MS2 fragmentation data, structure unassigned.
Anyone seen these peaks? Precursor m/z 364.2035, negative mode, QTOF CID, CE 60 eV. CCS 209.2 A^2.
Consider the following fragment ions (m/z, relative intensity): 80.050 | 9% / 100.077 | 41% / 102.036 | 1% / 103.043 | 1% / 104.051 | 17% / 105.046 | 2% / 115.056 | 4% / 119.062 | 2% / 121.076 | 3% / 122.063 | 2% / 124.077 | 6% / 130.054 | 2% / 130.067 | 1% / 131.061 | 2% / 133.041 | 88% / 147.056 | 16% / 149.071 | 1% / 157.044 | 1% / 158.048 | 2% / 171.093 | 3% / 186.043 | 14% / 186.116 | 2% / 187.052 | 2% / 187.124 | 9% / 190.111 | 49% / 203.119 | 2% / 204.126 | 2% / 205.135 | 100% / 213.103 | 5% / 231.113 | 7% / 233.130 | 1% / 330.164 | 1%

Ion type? [M-H]-. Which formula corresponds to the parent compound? C22H27N3O2. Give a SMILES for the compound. Cc1ccc(NC(=O)C2Cc3ccccc3CN2)cc1NC(=O)C(C)(C)C.
